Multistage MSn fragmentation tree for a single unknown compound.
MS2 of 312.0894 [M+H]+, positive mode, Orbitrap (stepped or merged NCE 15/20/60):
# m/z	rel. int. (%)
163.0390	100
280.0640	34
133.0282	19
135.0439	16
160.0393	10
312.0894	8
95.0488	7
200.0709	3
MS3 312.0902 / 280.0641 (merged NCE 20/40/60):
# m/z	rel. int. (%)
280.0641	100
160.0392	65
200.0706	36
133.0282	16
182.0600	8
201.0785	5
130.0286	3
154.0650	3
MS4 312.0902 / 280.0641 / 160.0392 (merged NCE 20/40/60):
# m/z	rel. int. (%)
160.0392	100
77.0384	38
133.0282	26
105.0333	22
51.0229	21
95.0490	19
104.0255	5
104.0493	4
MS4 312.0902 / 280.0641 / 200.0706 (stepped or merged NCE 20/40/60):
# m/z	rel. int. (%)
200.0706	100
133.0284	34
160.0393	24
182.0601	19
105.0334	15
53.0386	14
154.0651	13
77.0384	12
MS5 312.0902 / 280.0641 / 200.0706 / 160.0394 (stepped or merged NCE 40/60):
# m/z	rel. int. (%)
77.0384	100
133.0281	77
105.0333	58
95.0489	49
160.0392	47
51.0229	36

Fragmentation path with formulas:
C14H18NO5S+, minus CH4O gives C13H14NO4S+, minus C4H8O2S gives C9H6NO2+
C14H18NO5S+, minus CH4O gives C13H14NO4S+, minus CH4O2S gives C12H10NO2+, minus C3H4 gives C9H6NO2+
Composition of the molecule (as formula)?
C14H17NO5S
SMILES:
COC(=O)c1ccccc1C(=O)N1CCC(S(C)(=O)=O)C1
Identified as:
methyl 2-(3-methanesulfonylpyrrolidine-1-carbonyl)benzoate
